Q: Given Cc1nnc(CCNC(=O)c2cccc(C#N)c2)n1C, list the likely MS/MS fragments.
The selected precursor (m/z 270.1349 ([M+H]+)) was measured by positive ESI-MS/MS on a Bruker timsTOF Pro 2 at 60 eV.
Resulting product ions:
strong (>30%): 102.035 [C7H4N+] 124.088 [C6H10N3+]
medium (5-30%): 68.051 75.024 [C6H3+] 96.056 [C4H6N3+]
weak (<5%): 74.016 [C6H2+] 76.019 98.072 [C4H8N3+] 120.044 [C7H6NO+]
